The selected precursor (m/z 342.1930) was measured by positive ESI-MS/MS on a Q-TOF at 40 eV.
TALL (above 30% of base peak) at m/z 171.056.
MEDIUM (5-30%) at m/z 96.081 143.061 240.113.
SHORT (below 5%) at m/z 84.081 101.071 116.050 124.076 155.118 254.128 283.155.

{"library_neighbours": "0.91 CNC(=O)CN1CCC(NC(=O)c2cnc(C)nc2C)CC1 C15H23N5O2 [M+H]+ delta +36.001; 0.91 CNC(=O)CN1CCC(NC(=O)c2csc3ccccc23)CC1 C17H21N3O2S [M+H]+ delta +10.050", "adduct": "[M+H]+", "formula": "C18H23N5O2", "smiles": "CNC(=O)CN1CCC(NC(=O)c2ccc(-n3cccn3)cc2)CC1"}
